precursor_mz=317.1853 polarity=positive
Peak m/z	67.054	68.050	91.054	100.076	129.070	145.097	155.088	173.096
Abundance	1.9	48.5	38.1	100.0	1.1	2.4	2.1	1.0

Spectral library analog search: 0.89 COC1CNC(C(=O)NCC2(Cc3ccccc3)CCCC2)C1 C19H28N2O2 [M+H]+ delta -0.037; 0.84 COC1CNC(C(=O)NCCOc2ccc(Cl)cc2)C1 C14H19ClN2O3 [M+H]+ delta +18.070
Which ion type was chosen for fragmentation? [M+H]+
Give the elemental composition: C18H24N2O3
Annotate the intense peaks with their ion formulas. 100.076 C5H10NO+; 91.054 C7H7+; 68.050 C4H6N+
Please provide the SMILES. COC1CC(C(N)=O)N(C(=O)CC2CC(c3ccccc3)C2)C1
Instrument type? Bruker timsTOF Pro 2
CE: 40 eV
Collision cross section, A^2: 174.3
